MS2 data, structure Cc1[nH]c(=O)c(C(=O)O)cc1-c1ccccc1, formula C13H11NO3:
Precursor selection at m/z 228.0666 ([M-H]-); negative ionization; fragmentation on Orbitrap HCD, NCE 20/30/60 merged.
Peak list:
S (30-100%):
184.076	228.066
M (5-30%):
142.066	168.045
W (0-5%):
40.019	41.998	82.029	141.070	143.050	182.060
